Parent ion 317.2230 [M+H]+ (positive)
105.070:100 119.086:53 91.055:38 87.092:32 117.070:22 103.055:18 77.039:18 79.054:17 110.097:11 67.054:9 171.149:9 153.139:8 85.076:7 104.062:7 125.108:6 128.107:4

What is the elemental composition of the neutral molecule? C19H28N2O2. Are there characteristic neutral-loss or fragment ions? 91.055 = benzyl/tropylium, 77.039 = phenyl. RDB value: 7. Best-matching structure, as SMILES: Cc1cccc(CCC(=O)N2CCN(C3CCCC3O)CC2)c1. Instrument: Bruker timsTOF Pro 2. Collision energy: 60 eV. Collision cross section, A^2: 173.3.
